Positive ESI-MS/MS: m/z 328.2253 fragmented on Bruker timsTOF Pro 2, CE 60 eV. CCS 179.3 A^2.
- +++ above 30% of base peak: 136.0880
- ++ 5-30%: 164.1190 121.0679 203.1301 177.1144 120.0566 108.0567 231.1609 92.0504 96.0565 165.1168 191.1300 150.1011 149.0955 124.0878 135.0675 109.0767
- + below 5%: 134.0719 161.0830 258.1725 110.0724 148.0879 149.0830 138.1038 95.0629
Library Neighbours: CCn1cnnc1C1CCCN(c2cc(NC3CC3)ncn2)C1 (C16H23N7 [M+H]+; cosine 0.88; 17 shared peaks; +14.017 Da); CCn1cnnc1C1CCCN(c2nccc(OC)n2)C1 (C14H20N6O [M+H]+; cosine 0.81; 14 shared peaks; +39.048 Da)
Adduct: [M+H]+
Neutral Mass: 327.2171
Candidate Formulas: C14H26FN7O (-0.8 ppm), C19H28F3N (+2.0 ppm), C17H25N7 (+2.7 ppm), C21H29NO2 (-5.5 ppm); 18 CHNOPSFCl formulas within 10 ppm
Formula: C17H25N7
Precursor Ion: C17H26N7+
Rdbe: 9
Smiles: CCn1cnnc1C1CCCN(c2cc(N3CCCC3)ncn2)C1
